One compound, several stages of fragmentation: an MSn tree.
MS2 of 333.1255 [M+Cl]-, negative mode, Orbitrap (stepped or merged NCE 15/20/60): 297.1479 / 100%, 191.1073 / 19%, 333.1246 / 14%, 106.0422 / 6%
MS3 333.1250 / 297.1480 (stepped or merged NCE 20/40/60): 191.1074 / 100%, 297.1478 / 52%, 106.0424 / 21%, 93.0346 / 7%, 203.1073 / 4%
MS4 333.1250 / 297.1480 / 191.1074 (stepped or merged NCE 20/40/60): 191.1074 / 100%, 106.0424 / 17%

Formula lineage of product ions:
C19H22ClO3-, minus ClH gives C19H21O3-, minus C7H6O gives C12H15O2-
1. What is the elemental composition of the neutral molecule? C19H22O3
2. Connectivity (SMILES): O=C(CCCCc1ccc(O)cc1)CCc1ccc(O)cc1
3. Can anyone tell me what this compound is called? Acerogenin G
4. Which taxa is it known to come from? Parthenocissus tricuspidata, Curcuma kwangsiensis, Acer maximowiczianum
